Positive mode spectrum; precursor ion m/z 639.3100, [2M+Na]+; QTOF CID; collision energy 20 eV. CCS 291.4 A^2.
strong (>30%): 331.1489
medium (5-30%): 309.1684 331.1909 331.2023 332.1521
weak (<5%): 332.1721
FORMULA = C13H20N6O3
